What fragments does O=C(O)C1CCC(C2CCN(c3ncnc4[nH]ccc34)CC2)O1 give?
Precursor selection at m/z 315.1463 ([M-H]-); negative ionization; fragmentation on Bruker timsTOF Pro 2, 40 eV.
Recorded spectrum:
mz,intensity,formula
133.0510,999,C6H5N4-
145.0509,610,C7H5N4-
213.1177,144,
227.1289,93,C13H15N4-
269.1401,153,C15H17N4O-
269.1482,55,
315.1498,198,
CCS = 183.8
